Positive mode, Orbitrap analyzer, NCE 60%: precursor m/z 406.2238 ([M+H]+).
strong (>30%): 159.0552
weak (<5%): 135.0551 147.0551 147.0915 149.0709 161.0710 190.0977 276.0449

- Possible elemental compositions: C23H27N5O2 (+0.1 ppm), C16H32F4N3O2P (-0.7 ppm), C16H33F2NO8 (-2.2 ppm), C12H29F2N7O6 (+4.4 ppm); 34 CHNOPSFCl formulas within 5 ppm
- Based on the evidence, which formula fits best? C23H27N5O2
- Interpreted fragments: 190.0977 C10H12N3O+, 159.0552 C9H7N2O+, 149.0709 C8H9N2O+
- What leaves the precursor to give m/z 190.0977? C13H16N2O
- What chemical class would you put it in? N-acylpiperidines
- Structure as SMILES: C1(=O)CC2(CCN(C(=O)c3ccc4nc(C)[nH]c4c3)CC2)Cc2cnn(C(C)C)c21
